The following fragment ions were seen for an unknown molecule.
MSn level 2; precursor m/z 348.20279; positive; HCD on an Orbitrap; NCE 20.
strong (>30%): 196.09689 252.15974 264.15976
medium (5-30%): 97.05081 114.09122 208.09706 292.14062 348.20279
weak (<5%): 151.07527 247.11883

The [M+H]+ assignment implies a neutral mass of 348.20279 - 1.0073 = 347.1955 Da.
5 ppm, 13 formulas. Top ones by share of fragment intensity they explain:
C15H27F2N5S 0.0 ppm, 92%
C17H25N5O3 -0.7 ppm, 100%
C12H26ClN9O +1.8 ppm, 91%
The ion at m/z 114.09122 discriminates the candidates: C17H25N5O3 gives C6H12NO+, while C15H27F2N5S offers no subformula.
best_formula=C17H25N5O3 ppm_error=-0.7 rdbe=8
Peak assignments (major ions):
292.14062 C13H18N5O3+, loss of butene (C4H8)
264.15976 C15H22NO3+, loss of C2H4N4
252.15974 C14H22NO3+, loss of C3H4N4
247.11883 C12H15N4O2+, loss of C5H11NO
208.09706 C11H14NO3+, loss of C6H12N4
196.09689 C10H14NO3+, loss of C7H12N4
151.07527 C9H11O2+, loss of C8H15N5O
114.09122 C6H12NO+, loss of C11H14N4O2
97.05081 C3H5N4+, loss of C14H21NO3
Rough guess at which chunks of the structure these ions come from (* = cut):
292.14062 *NC(=O)COc1ccc(CNc2ncn[nH]2)cc1OCC
264.15976 *Cc1ccc(OCC(=O)NC(C)(C)C)c(OCC)c1
252.15974 *c1ccc(OCC(=O)NC(C)(C)C)c(OCC)c1
247.11883 *COc1ccc(CNc2ncn[nH]2)cc1OCC
Output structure C(=O)(COc1ccc(CNc2ncn[nH]2)cc1OCC)NC(C)(C)C, formula C17H25N5O3.
